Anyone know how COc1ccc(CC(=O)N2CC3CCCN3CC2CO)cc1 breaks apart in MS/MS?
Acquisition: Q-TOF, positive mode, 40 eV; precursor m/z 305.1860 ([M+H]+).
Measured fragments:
above 30% of base peak: [121.0654 [C8H9O+], 157.1341 [C8H17N2O+]]
5-30%: [72.0808 [C4H10N+], 84.0807 [C5H10N+], 96.0812 [C6H10N+], 110.0970 [C7H12N+], 111.0925 [C6H11N2+], 139.1234 [C8H15N2+], 155.1183 [C8H15N2O+]]
below 5%: [70.0652 [C4H8N+], 82.0652 [C5H8N+], 122.0968 [C8H12N+]]
